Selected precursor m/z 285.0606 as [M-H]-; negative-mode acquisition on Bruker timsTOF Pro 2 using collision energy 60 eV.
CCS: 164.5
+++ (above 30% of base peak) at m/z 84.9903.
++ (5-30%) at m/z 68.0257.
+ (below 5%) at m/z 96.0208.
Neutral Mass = 286.0678
Precursor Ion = C11H8F3N4O2-
Fragments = 84.9903 CF3O-; 68.0257 C2H2N3-
Formula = C11H9F3N4O2
Rdbe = 8
Groups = amide; benzene ring; trifluoromethyl
Smiles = O=C(NCc1ccc(OC(F)(F)F)cc1)c1cn[nH]n1
Name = N-{[4-(trifluoromethoxy)phenyl]methyl}-1H-1,2,3-triazole-4-carboxamide
